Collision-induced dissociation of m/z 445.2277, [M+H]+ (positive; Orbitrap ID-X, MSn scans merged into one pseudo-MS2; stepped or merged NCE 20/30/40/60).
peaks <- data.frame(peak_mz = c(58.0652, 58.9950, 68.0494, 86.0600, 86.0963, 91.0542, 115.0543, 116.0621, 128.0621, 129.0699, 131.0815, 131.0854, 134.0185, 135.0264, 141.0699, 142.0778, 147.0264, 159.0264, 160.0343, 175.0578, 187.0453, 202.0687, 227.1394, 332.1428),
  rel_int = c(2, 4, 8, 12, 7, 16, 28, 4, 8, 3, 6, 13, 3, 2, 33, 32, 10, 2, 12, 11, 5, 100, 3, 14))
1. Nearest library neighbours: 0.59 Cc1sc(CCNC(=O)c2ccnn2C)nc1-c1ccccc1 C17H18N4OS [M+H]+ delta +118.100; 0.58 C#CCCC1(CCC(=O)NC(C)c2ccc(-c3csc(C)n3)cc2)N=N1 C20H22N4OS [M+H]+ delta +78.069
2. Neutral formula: C23H32N4O3S
3. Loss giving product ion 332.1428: C6H11NO
4. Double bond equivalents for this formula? 10
5. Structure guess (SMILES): Cc1ncsc1-c1ccc(C(C)NC(=O)C2CC(O)CN2C(=O)C(N)C(C)(C)C)cc1
6. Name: E3 ligase Ligand 1A
